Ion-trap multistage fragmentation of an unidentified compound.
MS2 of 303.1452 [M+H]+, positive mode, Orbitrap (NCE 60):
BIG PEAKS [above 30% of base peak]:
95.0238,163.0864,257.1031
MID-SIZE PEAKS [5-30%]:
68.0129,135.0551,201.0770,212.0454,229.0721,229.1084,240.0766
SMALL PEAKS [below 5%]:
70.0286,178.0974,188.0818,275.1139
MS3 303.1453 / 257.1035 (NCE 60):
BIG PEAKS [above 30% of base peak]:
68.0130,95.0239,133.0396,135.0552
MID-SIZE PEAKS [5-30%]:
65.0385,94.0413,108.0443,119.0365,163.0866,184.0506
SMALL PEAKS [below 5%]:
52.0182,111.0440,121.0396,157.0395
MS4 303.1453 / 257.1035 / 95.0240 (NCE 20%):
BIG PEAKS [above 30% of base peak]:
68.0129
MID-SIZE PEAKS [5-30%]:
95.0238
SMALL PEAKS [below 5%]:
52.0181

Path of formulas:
C15H19N4O3+, minus C2H6O gives C13H13N4O2+
What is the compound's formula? C15H18N4O3. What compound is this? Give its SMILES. CCOC(=O)c1cnc(Nc2ccc(OCC)cc2)nc1N.
